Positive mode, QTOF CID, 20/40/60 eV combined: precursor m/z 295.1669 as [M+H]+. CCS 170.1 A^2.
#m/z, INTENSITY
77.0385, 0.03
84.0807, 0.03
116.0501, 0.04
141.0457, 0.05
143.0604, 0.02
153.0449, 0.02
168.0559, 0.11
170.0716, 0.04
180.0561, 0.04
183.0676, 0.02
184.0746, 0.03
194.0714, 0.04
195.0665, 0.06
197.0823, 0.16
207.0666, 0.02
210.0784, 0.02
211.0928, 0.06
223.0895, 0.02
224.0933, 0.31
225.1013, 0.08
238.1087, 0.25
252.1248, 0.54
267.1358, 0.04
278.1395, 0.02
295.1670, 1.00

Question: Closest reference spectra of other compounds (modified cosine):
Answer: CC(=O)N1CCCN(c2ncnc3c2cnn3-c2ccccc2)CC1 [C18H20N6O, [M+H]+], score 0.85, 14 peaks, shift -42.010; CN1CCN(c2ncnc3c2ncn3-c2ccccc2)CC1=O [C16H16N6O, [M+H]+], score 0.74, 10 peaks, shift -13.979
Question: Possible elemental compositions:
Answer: C16H18N6 (+1.1 ppm), C13H24F2N2OS (+6.4 ppm), C12H24ClFN4O (-9.0 ppm); 21 CHNOPSFCl formulas within 10 ppm
Question: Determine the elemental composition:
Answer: C16H18N6
Question: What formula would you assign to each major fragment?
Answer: 252.1248 C14H14N5+; 238.1087 C13H12N5+; 225.1013 C12H11N5+; 224.0933 C12H10N5+; 197.0823 C11H9N4+
Question: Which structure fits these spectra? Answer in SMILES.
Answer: c1ccc(-n2ncc3c(N4CCCNCC4)ncnc32)cc1
